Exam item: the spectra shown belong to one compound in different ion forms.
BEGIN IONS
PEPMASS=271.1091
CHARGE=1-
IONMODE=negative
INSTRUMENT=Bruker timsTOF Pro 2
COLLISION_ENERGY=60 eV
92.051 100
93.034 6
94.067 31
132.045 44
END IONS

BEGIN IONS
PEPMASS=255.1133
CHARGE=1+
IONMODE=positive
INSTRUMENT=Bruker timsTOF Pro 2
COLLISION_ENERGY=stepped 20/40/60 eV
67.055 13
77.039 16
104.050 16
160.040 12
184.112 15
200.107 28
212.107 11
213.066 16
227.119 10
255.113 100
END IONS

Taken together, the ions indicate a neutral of 272.1164 from 271.1091 as [M-H]-; 272.1166 from 255.1133 as [M+H-H2O]+.
Which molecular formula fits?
C15H16N2O3
Main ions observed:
from the [M-H]- precursor, 132.045 C8H6NO-, 94.067 C6H8N-, 93.034 C6H5O-, 92.051 C6H6N-
Give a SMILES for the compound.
Cc1ccc(C(=O)O)cc1NC(=O)C1(C#N)CCCC1
